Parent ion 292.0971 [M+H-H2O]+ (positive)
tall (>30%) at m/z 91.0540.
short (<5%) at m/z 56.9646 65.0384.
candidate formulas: C18H15NO4 (+0.9 ppm), C16H17F2NOS (+1.6 ppm), C11H21ClN3O3P (-1.7 ppm), C13H16ClN5O2 (+3.7 ppm), C7H18ClF2N5O4 (-3.7 ppm); 20 CHNOPSFCl formulas within 5 ppm
formula: C18H15NO4
fragments: 91.0540 C7H7+
class: Phenylpropanoids and polyketides > Coumarins and derivatives
name: 7ACC2
smiles: CN(Cc1ccccc1)c1ccc2cc(C(=O)O)c(=O)oc2c1
instrument: Orbitrap ID-X
collision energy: NCE 60%
